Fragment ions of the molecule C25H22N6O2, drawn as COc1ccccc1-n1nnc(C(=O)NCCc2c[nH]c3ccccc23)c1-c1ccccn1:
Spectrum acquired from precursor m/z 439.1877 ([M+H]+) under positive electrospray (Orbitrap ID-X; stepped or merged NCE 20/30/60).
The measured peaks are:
ABUNDANT | 144.0803 [C10H10N+]; 225.1022; 236.0581; 251.0816; 439.1876 [C25H23N6O2+]
LESS ABUNDANT | 180.0681; 210.0787; 279.0878 [C15H11N4O2+]
